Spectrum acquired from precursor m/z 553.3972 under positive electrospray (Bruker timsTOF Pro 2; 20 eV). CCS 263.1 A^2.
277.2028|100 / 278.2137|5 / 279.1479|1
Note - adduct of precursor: [2M+H]+
Empirical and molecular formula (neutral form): C15H24N4O
